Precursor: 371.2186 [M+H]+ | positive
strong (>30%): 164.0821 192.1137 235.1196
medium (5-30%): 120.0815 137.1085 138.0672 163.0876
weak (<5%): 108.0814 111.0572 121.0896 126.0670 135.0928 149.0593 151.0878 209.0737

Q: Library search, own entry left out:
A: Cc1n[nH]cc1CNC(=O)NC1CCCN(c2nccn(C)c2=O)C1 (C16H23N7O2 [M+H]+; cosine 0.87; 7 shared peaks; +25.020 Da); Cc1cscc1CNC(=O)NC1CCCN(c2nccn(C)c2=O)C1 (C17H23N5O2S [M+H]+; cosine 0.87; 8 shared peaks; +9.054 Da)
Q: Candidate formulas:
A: C19H34N2OS2 (+0.2 ppm), C19H26N6O2 (-1.1 ppm), C17H36FO3PS (+1.7 ppm), C11H28ClFN10O (-1.9 ppm), C14H26N8O4 (+9.8 ppm); 48 CHNOPSFCl formulas within 10 ppm
Q: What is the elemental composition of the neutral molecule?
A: C19H26N6O2
Q: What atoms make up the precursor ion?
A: C19H27N6O2+
Q: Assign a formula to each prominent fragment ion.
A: 235.1196 C11H15N4O2+, 192.1137 C10H14N3O+, 164.0821 C8H10N3O+
Q: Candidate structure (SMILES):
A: Cc1cc(CNC(=O)NC2CCCN(c3nccn(C)c3=O)C2)cc(C)n1
Q: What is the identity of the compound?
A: 3-[(2,6-dimethylpyridin-4-yl)methyl]-1-[1-(4-methyl-3-oxo-3,4-dihydropyrazin-2-yl)piperidin-3-yl]urea
Q: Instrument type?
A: Bruker timsTOF Pro 2
Q: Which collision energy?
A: 40 eV
Q: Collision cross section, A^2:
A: 203.6
